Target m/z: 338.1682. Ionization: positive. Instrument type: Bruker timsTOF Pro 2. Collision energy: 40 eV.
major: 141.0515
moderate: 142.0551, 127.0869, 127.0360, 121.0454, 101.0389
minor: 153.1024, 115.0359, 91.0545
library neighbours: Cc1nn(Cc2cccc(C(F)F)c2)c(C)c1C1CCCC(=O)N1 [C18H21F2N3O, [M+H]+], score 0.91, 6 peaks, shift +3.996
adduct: [M+H]+
candidate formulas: C17H21F2N3O2 (+2.2 ppm), C16H26ClF2NO2 (-3.2 ppm), C20H20FN3O (+5.6 ppm), C22H21F2N (-9.7 ppm); 36 CHNOPSFCl formulas within 10 ppm
formula: C17H21F2N3O2
smiles: CC(NC(=O)CCc1cccc(F)c1F)c1nc(C(C)(C)C)no1
